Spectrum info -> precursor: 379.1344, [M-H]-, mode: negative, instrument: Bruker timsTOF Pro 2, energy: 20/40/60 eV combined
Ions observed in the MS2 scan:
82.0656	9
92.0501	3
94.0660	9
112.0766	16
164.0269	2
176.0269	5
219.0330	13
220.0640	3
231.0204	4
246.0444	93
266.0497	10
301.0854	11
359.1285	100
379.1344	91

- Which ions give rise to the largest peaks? 359.1285 C18H20ClN4O2-; 301.0854 C15H14ClN4O-; 246.0444 C12H9ClN3O-; 219.0330 C11H8ClN2O-; 112.0766 C6H10NO-; 94.0660 C6H8N-; 82.0656 C5H8N-
- Which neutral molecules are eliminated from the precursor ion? FH (hydrogen fluoride) to 359.1285
- Deduce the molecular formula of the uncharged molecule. C18H22ClFN4O2
- Predicted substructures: urea; benzene ring; pyrazole; aryl chloride
- Compound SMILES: CCc1c(NC(=O)N2CCCOC(CF)C2)cnn1-c1ccc(Cl)cc1
